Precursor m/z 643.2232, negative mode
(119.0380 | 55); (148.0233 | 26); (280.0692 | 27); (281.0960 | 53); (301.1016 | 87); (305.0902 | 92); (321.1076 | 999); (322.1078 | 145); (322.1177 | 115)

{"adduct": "[2M-H]-", "formula": "C14H13F3N6", "fragments": "119.0380 C5H3N4-", "smiles": "N#Cc1nccnc1N1CCCC(c2ncc(C(F)(F)F)[nH]2)C1", "instrument": "Bruker timsTOF Pro 2", "collision_energy": "60 eV", "ccs": "234.5"}
